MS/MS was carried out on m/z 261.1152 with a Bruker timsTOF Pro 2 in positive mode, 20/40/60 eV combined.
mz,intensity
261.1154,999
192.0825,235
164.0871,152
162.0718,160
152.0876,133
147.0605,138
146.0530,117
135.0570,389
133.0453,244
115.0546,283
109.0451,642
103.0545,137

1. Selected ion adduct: [M+H]+
2. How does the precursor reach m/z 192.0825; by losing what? C2H3N3
3. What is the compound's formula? C13H13FN4O
4. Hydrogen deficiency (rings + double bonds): 9
5. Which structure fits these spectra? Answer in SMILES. c1ccc(F)cc1C1(NC(=O)Cn2ccnn2)CC1
